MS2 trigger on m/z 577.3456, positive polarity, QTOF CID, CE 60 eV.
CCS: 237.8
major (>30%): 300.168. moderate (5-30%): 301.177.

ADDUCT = [2M+Na]+
FORMULA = C15H23N3O2
FRAGMENTS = 300.168 C15H23N3NaO2+
